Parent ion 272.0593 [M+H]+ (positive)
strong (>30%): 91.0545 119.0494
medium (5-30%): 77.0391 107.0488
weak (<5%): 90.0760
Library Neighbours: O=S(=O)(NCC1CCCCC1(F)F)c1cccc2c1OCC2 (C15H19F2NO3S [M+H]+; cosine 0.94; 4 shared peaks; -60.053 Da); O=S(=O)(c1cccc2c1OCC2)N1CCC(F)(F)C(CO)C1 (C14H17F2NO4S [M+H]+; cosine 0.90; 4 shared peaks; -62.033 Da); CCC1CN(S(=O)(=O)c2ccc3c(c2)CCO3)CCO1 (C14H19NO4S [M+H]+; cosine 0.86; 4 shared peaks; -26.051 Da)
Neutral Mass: 271.0514
Candidate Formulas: C11H13NO5S (+2.1 ppm), C12H15ClNO2P (-3.2 ppm), C9H10FN5O2S (-7.0 ppm), C17H6FN3 (-9.4 ppm), C11H14ClN3OS (-9.5 ppm); 31 CHNOPSFCl formulas within 10 ppm
Formula: C11H13NO5S
Smiles: CN(CC(=O)O)S(=O)(=O)c1ccc2c(c1)CCO2
Name: 2-(N-methyl-2,3-dihydro-1-benzofuran-5-sulfonamido)acetic acid
Instrument: Bruker timsTOF Pro 2
Collision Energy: 60 eV
Ccs: 155.0
